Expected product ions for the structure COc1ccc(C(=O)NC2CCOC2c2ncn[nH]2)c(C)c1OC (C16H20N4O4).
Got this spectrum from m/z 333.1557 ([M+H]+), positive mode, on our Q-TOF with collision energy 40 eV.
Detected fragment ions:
(179.0709 1000)
(136.0524 253)
(91.0551 118)
(123.0812 47)
(108.0576 40)
(135.0447 38)
(151.0756 34)
(119.0499 22)
CCS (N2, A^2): 179.8
